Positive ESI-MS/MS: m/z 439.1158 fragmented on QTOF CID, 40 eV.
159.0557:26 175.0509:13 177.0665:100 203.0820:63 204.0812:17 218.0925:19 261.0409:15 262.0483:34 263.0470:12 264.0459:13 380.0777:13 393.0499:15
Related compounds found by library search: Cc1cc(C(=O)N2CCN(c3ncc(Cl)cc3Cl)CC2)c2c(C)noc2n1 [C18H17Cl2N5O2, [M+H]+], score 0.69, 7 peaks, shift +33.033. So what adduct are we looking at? [M+H]+. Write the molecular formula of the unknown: C20H18ClF3N4O2. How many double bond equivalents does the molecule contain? 12. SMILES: Cc1cc(C(=O)N2CCN(c3ccc(C(F)(F)F)cc3Cl)CC2)c2c(C)noc2n1.
